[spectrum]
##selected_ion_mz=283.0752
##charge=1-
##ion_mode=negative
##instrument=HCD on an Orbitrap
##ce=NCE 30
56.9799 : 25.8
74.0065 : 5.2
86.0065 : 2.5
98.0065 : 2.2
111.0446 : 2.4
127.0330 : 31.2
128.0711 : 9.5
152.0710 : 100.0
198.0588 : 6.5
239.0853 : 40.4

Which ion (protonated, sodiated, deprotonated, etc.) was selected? [M-H]-
Peak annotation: 239.0853 C11H15N2O2S-, 128.0711 C6H10NO2-, 127.0330 C5H7N2S-
Can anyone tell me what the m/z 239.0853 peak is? C11H15N2O2S-
Which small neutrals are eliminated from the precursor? CO2 (carbon dioxide) to 239.0853
Which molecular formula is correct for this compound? C12H16N2O4S
Functional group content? carboxylic acid; amide; thiazole
Annotated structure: O=C(O)c1csc(CCNC(=O)C2CCCCO2)n1
